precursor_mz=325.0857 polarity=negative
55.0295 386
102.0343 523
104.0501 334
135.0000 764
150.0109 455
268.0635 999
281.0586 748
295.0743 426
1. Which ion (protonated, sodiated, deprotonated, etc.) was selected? [M-H]-
2. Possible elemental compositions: C17H23ClS2 (0.0 ppm), C17H15ClN4O (-1.4 ppm), C11H20Cl2F4N2 (-3.0 ppm), C14H15FN2O6 (+4.8 ppm), C14H16ClFN4O2 (-4.9 ppm); 37 CHNOPSFCl formulas within 5 ppm
3. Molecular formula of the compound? C17H15ClN4O
4. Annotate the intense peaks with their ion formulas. 295.0743 C16H12ClN4-, 281.0586 C15H10ClN4-, 268.0635 C15H11ClN3-
5. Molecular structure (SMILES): OCCNc1nc(-c2ccccc2)nnc1-c1ccc(Cl)cc1
6. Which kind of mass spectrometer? Orbitrap ID-X
7. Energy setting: NCE 60
